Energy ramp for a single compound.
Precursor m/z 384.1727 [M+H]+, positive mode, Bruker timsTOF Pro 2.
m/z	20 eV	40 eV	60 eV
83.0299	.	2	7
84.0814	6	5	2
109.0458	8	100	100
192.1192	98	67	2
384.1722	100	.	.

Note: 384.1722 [C21H23FN3O3+] is the top peak at low CE, replaced by 109.0458 [C7H6F+] once the energy is high.
Top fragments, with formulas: 192.1192 C12H15FN+, 109.0458 C7H6F+. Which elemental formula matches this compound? C21H22FN3O3. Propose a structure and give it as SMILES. c1cc(F)ccc1CN1CCCCC1C(=O)Nc1cccc2c1OCC(=O)N2.
